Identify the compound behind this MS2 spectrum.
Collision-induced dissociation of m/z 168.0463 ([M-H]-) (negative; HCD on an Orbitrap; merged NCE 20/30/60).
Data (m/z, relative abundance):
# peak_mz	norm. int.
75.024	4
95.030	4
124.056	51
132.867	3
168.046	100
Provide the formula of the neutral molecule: C8H8FNO2
Putative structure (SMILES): O=C(O)CNc1cccc(F)c1
